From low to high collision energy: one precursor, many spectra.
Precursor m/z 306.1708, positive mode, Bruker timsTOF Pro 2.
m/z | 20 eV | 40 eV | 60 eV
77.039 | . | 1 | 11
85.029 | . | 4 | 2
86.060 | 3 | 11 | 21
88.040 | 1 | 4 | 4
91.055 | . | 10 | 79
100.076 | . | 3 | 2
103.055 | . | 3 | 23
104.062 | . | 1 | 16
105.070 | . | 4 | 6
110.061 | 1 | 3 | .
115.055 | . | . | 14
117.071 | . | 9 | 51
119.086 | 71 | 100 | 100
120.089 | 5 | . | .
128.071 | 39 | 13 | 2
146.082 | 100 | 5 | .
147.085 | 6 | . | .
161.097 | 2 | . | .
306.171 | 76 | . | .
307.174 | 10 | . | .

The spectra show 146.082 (C6H12NO3+) as the strongest signal at low energy, with 119.086 (C9H11+) taking its place at high energy.
1. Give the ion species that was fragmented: [M+H]+
2. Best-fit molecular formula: C17H23NO4
3. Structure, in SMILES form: Cc1ccccc1C(C)CC(=O)N1CCOC(CC(=O)O)C1
4. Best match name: 2-{4-[3-(2-methylphenyl)butanoyl]morpholin-2-yl}acetic acid
